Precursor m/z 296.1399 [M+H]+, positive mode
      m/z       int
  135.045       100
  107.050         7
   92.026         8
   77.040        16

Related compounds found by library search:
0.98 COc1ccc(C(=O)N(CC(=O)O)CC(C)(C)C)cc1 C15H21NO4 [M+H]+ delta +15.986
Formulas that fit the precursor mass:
C17H17N3O2 (+1.9 ppm), C12H18ClN7 (+4.8 ppm), C9H22ClN7S (-6.7 ppm), C10H22N3O5P (+9.9 ppm); 23 CHNOPSFCl formulas within 10 ppm
Which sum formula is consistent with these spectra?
C17H17N3O2
Can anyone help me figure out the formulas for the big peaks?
135.045 C8H7O2+, 107.050 C7H7O+, 77.040 C6H5+
rdbe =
11
Q: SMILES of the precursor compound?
COc1ccc(C(=O)N(CCC#N)Cc2ccccn2)cc1
Instrument:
Bruker timsTOF Pro 2
Collision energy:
stepped 20/40/60 eV
Collision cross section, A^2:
168.1
